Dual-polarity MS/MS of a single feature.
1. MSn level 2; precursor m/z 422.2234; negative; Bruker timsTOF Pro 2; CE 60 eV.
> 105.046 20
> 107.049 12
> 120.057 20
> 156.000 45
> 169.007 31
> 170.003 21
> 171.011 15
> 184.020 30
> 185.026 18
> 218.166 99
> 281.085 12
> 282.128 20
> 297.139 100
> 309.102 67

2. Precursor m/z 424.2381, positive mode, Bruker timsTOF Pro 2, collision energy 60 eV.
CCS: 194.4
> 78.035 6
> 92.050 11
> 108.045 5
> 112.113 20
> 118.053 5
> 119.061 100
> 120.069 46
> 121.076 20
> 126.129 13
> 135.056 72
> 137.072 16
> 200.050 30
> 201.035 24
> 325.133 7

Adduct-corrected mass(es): 423.2307 from 422.2234 as [M-H]-; 423.2308 from 424.2381 as [M+H]+.
Suggest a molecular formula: C20H33N5O3S. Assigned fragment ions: from the [M+H]+ precursor, 126.129 C8H16N+, 121.076 C7H9N2+, 120.069 C7H8N2+, 119.061 C7H7N2+, 112.113 C7H14N+. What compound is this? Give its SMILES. S(=O)(=O)(NCCC1CC(=O)N(C)C1)c1ccc(NCCN2CCC(C)CC2)nc1.
